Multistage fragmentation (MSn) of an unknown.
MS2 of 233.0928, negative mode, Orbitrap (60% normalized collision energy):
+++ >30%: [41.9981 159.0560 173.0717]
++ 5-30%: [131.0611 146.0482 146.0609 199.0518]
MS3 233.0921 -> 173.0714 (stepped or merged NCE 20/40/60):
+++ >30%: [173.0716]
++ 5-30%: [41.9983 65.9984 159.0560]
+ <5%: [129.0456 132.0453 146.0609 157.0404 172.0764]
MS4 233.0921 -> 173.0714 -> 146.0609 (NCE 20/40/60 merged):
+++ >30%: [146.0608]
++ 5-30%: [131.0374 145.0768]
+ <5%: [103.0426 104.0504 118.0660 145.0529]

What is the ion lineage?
C12H13N2O3- -(C2H4O2)-> C10H9N2O- -(CHN)-> C9H8NO-
Question: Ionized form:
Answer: [M-H]-
Question: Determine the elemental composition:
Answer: C12H14N2O3
Question: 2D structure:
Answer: c12nc(C)c(CCC(=O)O)c(C)c1c(C)no2
